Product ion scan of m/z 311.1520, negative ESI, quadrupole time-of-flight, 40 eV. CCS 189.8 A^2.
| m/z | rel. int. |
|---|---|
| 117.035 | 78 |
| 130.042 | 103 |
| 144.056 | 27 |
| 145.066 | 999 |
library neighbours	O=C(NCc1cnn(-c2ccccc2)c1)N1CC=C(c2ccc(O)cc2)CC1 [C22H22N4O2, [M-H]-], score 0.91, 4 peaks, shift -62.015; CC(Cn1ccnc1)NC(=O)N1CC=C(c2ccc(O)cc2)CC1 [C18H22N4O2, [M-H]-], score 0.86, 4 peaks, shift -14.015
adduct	[M-H]-
neutral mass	312.1586
candidate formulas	C17H20N4O2 (+2.1 ppm), C14H24ClF3N2 (+4.1 ppm), C13H28O6S (-4.4 ppm), C12H18F2N8 (-9.5 ppm), C15H30Cl2O2 (-9.6 ppm); 32 CHNOPSFCl formulas within 10 ppm
formula	C17H20N4O2
smiles	O=C(NCCn1ccnc1)N1CC=C(c2ccc(O)cc2)CC1
name	4-(4-hydroxyphenyl)-N-[2-(1H-imidazol-1-yl)ethyl]-1,2,3,6-tetrahydropyridine-1-carboxamide
